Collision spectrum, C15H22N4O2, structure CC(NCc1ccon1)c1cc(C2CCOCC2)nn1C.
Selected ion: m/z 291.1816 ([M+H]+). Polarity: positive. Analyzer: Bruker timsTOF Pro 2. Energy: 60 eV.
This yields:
[77.0403] 24
[79.0552] 27
[80.0499] 20
[81.0705] 13
[82.0297] 14 (C4H4NO+)
[82.0661] 18
[91.0550] 34
[93.0578] 26 (C6H7N+)
[94.0656] 30 (C6H8N+)
[95.0611] 80 (C5H7N2+)
[108.0814] 58
[109.0769] 24 (C6H9N2+)
[115.0548] 12
[119.0750] 13 (C8H9N+)
[121.0770] 29 (C7H9N2+)
[122.0969] 13
[123.0929] 16 (C7H11N2+)
[125.0730] 15 (C6H9N2O+)
[133.0763] 20 (C8H9N2+)
[135.0925] 100 (C8H11N2+)
